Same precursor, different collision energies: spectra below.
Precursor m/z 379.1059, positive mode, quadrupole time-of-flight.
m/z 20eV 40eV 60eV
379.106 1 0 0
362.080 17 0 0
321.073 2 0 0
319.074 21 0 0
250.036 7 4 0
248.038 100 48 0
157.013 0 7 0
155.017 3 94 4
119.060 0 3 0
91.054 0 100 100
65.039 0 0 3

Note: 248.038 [C12H10NO3S+] is the top peak at low CE, replaced by 91.054 [C7H7+] once the energy is high.
adduct: [M+H]+
fragments: 362.080 C16H16N3O5S+, 319.074 C15H15N2O4S+, 248.038 C12H10NO3S+, 155.017 C7H7O2S+, 91.054 C7H7+
formula: C16H18N4O5S
name: N-[3-(carbamoylamino)-3-oxopropyl]-1-(4-methylbenzenesulfonyl)-1H-pyrrole-3-carboxamide
smiles: Cc1ccc(S(=O)(=O)n2ccc(C(=O)NCCC(=O)NC(N)=O)c2)cc1
